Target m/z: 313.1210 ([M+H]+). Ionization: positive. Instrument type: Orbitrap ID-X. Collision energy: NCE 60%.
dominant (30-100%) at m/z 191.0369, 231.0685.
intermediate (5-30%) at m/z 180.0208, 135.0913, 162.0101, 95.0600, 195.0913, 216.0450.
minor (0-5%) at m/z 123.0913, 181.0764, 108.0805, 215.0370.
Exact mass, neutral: 312.1142. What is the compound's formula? C17H17ClN4. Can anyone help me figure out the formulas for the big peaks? 231.0685 C13H12ClN2+, 191.0369 C10H8ClN2+, 162.0101 C9H5ClN+, 135.0913 C8H11N2+, 95.0600 C5H7N2+. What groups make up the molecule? benzene ring; pyridine; pyrazole; aryl chloride. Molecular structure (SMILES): N1(c2ccc3cc(Cl)ccc3n2)CC(Cn2cc(C)cn2)C1.
